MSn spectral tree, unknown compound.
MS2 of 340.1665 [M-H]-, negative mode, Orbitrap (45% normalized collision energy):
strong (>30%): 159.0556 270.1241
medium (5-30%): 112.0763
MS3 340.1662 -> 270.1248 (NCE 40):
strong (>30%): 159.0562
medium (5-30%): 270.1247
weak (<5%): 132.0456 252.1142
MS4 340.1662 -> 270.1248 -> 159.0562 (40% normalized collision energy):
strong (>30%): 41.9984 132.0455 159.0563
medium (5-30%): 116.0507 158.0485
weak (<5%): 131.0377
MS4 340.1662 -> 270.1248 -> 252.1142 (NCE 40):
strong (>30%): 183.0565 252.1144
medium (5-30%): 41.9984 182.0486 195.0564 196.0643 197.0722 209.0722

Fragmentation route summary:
C19H22N3O3- -(C4H6O)-> C15H16N3O2- -(C6H9NO)-> C9H7N2O-
C19H22N3O3- -(C4H6O)-> C15H16N3O2- -(H2O)-> C15H14N3O-
Q: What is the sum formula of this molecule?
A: C19H23N3O3
Q: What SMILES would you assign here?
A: CCCC(=O)N1CCCC(C(=O)Nc2cccc3c(=O)[nH]ccc23)C1
